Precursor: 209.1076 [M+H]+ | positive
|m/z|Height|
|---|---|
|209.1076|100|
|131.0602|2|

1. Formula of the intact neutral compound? C14H12N2
2. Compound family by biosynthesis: Alkaloids / Anthranilic acid alkaloids / Phenazine alkaloids
3. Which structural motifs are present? benzene ring; imidazole
4. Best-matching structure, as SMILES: c1ccc(Cc2nc3ccccc3[nH]2)cc1
5. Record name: Bendazol
6. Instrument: Orbitrap ID-X
7. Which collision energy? 20% (normalized)
